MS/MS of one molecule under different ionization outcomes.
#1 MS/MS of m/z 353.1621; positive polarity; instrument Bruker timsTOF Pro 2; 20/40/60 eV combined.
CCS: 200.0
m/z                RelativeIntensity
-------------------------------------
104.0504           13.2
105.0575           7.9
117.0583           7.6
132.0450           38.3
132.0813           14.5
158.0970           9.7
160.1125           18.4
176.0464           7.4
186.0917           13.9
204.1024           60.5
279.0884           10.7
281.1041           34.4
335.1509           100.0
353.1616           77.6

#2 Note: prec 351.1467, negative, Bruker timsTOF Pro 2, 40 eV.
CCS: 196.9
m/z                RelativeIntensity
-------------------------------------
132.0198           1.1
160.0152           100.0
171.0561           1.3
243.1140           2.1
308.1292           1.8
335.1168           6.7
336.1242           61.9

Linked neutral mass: 352.1548 from 353.1621 as [M+H]+, 352.1540 from 351.1467 as [M-H]-
formula	C19H20N4O3
fragments	from the [M+H]+ precursor, 335.1509 C19H19N4O2+, 281.1041 C15H13N4O2+, 204.1024 C12H14NO2+, 160.1125 C11H14N+, 132.0450 C8H6NO+
smiles	Cc1noc2ncc(NC(=O)c3ccc(N4CCC(O)CC4)cc3)cc12
